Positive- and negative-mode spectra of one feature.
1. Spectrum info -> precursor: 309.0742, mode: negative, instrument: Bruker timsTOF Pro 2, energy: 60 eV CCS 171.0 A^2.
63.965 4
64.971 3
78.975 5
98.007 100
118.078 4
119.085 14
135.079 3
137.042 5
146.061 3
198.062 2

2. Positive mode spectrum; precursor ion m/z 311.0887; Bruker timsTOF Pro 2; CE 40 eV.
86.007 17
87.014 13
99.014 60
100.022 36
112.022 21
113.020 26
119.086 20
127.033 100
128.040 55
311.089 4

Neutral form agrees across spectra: 310.0815 from 309.0742 as [M-H]-; 310.0814 from 311.0887 as [M+H]+.
1. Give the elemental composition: C14H18N2O2S2
2. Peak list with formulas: from the [M-H]- precursor, 137.042 C8H9S-; 119.085 C9H11-; 118.078 C9H10-; 98.007 C4H4NS-; 78.975 HNO2S-
3. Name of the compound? 2,4,6-trimethyl-N-[(2-methyl-1,3-thiazol-5-yl)methyl]benzene-1-sulfonamide
4. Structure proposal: Cc1cc(C)c(S(=O)(=O)NCc2cnc(C)s2)c(C)c1
